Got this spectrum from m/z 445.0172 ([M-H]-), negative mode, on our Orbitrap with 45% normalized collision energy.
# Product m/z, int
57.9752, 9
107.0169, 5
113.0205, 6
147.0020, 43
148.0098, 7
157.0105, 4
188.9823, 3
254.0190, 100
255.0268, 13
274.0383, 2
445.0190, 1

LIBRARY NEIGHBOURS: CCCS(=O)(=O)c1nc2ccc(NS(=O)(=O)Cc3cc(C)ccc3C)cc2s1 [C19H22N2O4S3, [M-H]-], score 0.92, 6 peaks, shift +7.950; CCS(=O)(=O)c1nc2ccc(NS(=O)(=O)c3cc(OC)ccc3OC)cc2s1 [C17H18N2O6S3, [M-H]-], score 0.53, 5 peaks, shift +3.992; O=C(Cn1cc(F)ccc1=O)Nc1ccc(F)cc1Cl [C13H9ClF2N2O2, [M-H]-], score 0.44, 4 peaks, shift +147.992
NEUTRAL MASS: 446.0240
FORMULA: C17H16F2N2O4S3
NAME: 1-(3,5-DIFLUOROPHENYL)-N-[2-(PROPANE-1-SULFONYL)-1,3-BENZOTHIAZOL-6-YL]METHANESULFONAMIDE
SMILES: CCCS(=O)(=O)c1nc2ccc(NS(=O)(=O)Cc3cc(F)cc(F)c3)cc2s1
